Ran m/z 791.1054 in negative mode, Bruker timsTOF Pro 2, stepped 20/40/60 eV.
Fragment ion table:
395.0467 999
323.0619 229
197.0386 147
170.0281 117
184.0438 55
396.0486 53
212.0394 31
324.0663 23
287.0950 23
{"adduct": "[2M-H]-", "formula": "C17H17ClN2O5S", "rdbe": "10", "groups": "carboxylic acid; amide; sulfonamide; benzene ring; aryl chloride", "smiles": "CNS(=O)(=O)c1ccc(C(=O)N(CC(=O)O)Cc2ccc(Cl)cc2)cc1", "name": "2-{N-[(4-chlorophenyl)methyl]-1-[4-(methylsulfamoyl)phenyl]formamido}acetic acid"}
